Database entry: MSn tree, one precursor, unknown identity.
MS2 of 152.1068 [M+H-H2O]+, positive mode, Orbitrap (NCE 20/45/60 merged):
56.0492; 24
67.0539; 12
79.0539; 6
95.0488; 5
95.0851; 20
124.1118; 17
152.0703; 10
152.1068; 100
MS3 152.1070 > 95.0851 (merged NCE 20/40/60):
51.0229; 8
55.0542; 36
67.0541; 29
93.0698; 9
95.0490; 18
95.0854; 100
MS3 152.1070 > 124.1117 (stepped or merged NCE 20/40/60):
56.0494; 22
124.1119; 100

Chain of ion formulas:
C9H14NO+ -(C2H3NO)-> C7H11+
C9H14NO+ -(CO)-> C8H14N+
- Write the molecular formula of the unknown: C9H15NO2
- Connectivity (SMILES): C1(C(=O)O)C2CCCC1CNC2
